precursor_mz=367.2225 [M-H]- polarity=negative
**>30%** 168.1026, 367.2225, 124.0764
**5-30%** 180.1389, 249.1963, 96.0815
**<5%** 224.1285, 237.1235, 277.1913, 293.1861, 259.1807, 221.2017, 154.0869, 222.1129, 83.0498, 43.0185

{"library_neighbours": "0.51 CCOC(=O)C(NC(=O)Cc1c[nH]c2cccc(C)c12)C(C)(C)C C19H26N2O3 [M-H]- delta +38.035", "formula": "C19H32N2O5", "fragments": "180.1389 C11H18NO-; 168.1026 C9H14NO2-; 124.0764 C7H10NO-", "class": "Carboxylic acids and derivatives / Amino acids, peptides, and analogues", "smiles": "CCCC(NC(C)C(=O)N1C(C(=O)O)CC2CCCCC21)C(=O)OCC", "name": "Perindopril", "instrument": "Orbitrap ID-X", "collision_energy": "NCE 30"}
